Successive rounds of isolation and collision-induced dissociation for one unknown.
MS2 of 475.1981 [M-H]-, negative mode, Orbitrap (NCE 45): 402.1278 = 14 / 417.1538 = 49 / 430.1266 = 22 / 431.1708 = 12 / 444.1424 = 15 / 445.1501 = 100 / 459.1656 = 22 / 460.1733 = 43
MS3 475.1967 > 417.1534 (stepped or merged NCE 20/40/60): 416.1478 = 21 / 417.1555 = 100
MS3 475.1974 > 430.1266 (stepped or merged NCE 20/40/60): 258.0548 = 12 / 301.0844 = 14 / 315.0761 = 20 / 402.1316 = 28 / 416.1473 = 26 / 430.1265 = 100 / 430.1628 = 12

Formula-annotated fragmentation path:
C26H27N4O5- -(C3H9)-> C23H18N4O5-
FORMULA: C26H28N4O5
CLASS: Pyridines and derivatives / Phenylpyridines
SMILES: COCCCNC(=O)c1cc(-c2ccc(OC)c(OC)c2)nc2n[nH]c(-c3ccc(OC)cc3)c12
